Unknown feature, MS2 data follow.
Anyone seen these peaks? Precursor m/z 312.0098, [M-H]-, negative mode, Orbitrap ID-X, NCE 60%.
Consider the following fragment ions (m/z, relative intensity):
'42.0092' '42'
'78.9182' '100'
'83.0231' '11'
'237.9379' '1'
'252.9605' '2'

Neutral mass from [M-H]-: 312.0098 + 1.0073 = 313.0171 Da.
Elemental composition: C10H12BrN5O2, -1.2 ppm, RDBE 7.
Interpreting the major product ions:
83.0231 CHN5-, loss of C9H10BrO2
78.9182 Br-, loss of C10H11N5O2; bromide
Structure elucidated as COc1cc(CNc2nn[nH]n2)cc(Br)c1OC; its formula is C10H12BrN5O2.
